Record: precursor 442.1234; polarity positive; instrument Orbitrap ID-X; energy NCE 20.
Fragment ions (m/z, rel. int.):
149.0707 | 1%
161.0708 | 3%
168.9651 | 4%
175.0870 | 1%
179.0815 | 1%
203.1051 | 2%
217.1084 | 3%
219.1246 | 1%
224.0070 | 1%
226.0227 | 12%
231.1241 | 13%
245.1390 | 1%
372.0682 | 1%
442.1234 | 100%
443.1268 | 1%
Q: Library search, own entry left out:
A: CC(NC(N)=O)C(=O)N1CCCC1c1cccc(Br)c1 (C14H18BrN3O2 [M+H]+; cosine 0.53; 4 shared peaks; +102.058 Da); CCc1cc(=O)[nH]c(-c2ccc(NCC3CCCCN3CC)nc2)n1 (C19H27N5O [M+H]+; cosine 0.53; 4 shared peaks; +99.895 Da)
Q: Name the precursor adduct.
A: [M+H]+
Q: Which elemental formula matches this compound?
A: C21H24BrN5O
Q: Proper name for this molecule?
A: 1-[(4-BROMOPHENYL)METHYL]-4-[3-(3-ETHYL-1,2,4-OXADIAZOL-5-YL)PYRIDIN-2-YL]-1,4-DIAZEPANE
Q: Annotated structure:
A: CCc1noc(-c2cccnc2N2CCCN(Cc3ccc(Br)cc3)CC2)n1
